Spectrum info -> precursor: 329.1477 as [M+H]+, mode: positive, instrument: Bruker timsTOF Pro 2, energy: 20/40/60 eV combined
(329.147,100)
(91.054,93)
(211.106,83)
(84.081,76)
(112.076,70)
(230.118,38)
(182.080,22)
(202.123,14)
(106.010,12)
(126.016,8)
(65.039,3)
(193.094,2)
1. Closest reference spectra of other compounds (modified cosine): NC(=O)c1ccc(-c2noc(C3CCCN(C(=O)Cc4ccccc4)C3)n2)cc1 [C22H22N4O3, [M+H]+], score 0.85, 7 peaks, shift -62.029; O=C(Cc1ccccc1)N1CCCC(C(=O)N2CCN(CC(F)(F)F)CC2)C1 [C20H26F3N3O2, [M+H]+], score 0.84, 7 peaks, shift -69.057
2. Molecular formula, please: C16H19F3N2O2
3. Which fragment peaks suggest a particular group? 91.054 = benzyl/tropylium; 84.081 = tetrahydropyridinium (piperidine type)
4. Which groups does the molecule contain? amide; benzene ring; piperidine; trifluoromethyl
5. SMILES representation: O=C(NCC(F)(F)F)C1CCCN(C(=O)Cc2ccccc2)C1
